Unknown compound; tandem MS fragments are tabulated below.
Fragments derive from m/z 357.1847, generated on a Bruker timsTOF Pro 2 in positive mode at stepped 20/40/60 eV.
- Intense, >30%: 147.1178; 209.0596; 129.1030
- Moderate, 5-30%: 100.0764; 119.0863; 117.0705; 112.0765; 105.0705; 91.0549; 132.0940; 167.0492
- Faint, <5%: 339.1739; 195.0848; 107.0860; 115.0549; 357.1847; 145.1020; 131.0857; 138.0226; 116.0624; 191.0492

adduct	[M+H]+
formula	C17H28N2O4S
smiles	Cc1c(C)c(C)c(S(=O)(=O)NCCC(=O)NCCCO)c(C)c1C
